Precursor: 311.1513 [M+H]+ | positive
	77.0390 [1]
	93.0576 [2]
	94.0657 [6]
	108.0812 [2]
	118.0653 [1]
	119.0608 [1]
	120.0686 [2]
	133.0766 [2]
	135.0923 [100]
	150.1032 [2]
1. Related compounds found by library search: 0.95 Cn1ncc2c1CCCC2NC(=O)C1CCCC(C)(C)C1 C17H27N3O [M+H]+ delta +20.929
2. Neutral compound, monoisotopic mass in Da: 310.1430
3. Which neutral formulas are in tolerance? C12H21F3N4S (+0.4 ppm), C10H18N10S (+1.2 ppm), C17H18N4O2 (+3.4 ppm), C9H22N6O4S (+5.5 ppm); 32 CHNOPSFCl formulas within 10 ppm
4. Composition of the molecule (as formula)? C17H18N4O2
5. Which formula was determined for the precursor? C17H19N4O2+
6. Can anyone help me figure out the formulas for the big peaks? 135.0923 C8H11N2+; 94.0657 C6H8N+
7. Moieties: amide; nitrile; benzene ring; pyrazole
8. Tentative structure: c1cccc(C#N)c1OCC(=O)NC1CCCc2c1cnn2C
9. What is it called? 2-(2-cyanophenoxy)-N-(1-methyl-4,5,6,7-tetrahydro-1H-indazol-4-yl)acetamide
10. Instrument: Bruker timsTOF Pro 2
11. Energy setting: 40 eV
12. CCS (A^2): 172.1
